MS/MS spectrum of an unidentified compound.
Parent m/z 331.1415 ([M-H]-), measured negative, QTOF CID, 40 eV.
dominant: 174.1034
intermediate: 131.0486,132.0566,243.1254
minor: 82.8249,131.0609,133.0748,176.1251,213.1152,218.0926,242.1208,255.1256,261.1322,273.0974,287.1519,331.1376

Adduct [M-H]- -> M = 331.1415 + 1.0073 = 332.1488 Da
A 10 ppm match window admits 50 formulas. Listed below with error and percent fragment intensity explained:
C16H20N4O4 +1.0 ppm, 96%
C14H22F2N4OS +1.6 ppm, 98%
C11H21ClN8O2 +3.5 ppm, 98%
C14H25N2O5P -4.0 ppm, 96%
C10H21N8O3P +4.1 ppm, 98%
Parsimony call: C16H20N4O4 (+1.0 ppm, RDBE 9) beats C11H21ClN8O2, which covers the fragments equally but needs more heteroatom kinds.
Fragment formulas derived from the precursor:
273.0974 C13H13N4O3-, loss of C3H6O
261.1322 C13H17N4O2-, loss of C3H2O2
174.1034 C10H12N3-, loss of C6H7NO4
132.0566 C7H6N3-, loss of C9H13NO4
It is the C16H20N4O4 compound drawn as Cc1nc2c(cnn2C(C)C)cc1C(=O)N1CCOC(C(=O)O)C1.
